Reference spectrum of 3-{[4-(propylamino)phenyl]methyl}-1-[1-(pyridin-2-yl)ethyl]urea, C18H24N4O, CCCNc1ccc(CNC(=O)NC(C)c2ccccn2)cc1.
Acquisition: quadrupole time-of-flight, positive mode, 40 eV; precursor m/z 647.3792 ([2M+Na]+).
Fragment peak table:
>30%	335.185
5-30%	145.073,170.094
<5%	145.077,148.111,171.052
